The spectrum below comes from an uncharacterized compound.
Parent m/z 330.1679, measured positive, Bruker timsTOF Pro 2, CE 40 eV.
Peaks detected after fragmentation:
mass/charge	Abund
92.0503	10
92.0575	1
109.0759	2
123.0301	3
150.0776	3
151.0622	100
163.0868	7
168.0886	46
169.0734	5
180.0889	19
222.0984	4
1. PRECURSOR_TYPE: [M+H]+
2. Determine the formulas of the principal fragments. 180.0889 C7H10N5O+; 168.0886 C6H10N5O+; 163.0868 C9H11N2O+; 151.0622 C6H7N4O+; 92.0503 C6H6N+
3. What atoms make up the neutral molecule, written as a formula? C15H19N7O2
4. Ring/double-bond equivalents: 10
5. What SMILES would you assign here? O=C(CCNC(=O)c1nc2n(n1)CCCN2)NCc1cccnc1
